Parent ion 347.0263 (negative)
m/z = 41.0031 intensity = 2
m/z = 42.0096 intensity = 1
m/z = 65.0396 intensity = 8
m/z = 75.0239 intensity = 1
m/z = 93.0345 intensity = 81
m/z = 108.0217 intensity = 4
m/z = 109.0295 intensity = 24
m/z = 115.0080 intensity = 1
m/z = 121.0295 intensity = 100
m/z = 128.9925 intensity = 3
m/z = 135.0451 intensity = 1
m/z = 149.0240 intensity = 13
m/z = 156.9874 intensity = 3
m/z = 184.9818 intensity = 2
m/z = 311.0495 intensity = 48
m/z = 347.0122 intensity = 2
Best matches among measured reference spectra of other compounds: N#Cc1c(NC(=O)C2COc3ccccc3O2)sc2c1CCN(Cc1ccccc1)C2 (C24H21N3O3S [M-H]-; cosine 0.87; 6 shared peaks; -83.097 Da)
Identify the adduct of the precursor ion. [M+Cl]-
Candidate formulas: C16H12N2O3S (+0.1 ppm), C9H17F4O3PS (-1.0 ppm), C15H14ClFO4 (+1.4 ppm), C16H9F5O (-1.5 ppm); 37 CHNOPSFCl formulas within 5 ppm
Which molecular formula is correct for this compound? C16H12N2O3S
SMILES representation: O=C(Nc1ccc2ncsc2c1)C1COc2ccccc2O1
Instrument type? Orbitrap ID-X, MSn scans merged into one pseudo-MS2
Which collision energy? NCE 15/20/40/60 merged
